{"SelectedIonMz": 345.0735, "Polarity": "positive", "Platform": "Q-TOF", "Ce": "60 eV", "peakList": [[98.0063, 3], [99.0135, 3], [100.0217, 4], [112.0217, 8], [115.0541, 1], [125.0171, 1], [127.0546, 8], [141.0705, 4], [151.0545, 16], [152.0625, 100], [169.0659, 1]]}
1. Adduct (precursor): [M+H]+
2. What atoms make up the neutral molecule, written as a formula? C17H16N2O2S2
3. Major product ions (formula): 152.0625 C12H8+, 151.0545 C12H7+, 112.0217 C5H6NS+, 100.0217 C4H6NS+, 98.0063 C4H4NS+
4. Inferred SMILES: O=S(=O)(NCCc1nccs1)c1ccc(-c2ccccc2)cc1
